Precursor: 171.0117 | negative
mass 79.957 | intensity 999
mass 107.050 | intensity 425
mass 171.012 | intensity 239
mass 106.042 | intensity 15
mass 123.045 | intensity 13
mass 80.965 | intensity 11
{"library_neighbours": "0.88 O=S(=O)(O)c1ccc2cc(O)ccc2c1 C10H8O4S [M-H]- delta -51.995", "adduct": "[M-H]-", "candidate_formulas": "C7H8O3S (-2.6 ppm), C4H6F2O5 (+3.8 ppm), C5H2F2N4O (-4.0 ppm); 4 CHNOPSFCl formulas within 5 ppm", "formula": "C7H8O3S", "fragments": "79.957 O3S-", "diagnostic_ions": "79.957 = SO3 radical anion", "class": "Benzene and substituted derivatives / Benzenesulfonic acids and derivatives", "smiles": "Cc1ccc(S(=O)(=O)O)cc1", "name": "P-toluenesulfonic acid", "instrument": "Orbitrap ID-X", "collision_energy": "NCE 45%"}
